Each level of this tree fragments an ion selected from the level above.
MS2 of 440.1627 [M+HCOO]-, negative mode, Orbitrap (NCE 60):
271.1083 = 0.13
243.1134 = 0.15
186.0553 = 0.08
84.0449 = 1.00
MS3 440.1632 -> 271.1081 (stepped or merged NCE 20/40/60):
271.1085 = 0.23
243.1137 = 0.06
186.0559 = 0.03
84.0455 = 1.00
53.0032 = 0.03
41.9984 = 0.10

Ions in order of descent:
C23H23FN3O5- -(C8H8FNO2)-> C15H15N2O3-
Q: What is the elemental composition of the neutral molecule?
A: C22H22FN3O3
Q: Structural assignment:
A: O=C(Nc1ccc(CN2CCCC2=O)cc1)C1CC(=O)N(c2ccccc2F)C1
